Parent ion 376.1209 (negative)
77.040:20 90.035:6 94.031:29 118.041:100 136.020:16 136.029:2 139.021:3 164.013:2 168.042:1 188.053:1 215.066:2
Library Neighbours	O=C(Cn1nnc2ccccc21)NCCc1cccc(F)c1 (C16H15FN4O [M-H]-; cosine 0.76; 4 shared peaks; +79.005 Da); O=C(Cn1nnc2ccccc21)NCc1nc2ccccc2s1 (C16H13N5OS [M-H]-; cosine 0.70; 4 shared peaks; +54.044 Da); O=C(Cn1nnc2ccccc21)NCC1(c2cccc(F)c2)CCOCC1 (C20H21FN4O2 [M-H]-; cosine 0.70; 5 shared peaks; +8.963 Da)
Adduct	[M-H]-
Neutral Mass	377.1288
Candidate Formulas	C12H26ClF2N5S2 (-1.2 ppm), C20H16FN5O2 (-1.7 ppm), C13H25ClFNO8 (+7.7 ppm); 102 CHNOPSFCl formulas within 10 ppm
Formula	C20H16FN5O2
Precursor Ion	C20H15FN5O2-
Fragments	118.041 C6H4N3-
Smiles	c1(Oc2ccc(CNC(=O)Cn3nnc4ccccc43)cc2F)cccnc1
Name	2-(1H-1,2,3-benzotriazol-1-yl)-N-{[3-fluoro-4-(pyridin-3-yloxy)phenyl]methyl}acetamide
Instrument	Bruker timsTOF Pro 2
Collision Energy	60 eV
Ccs	194.7
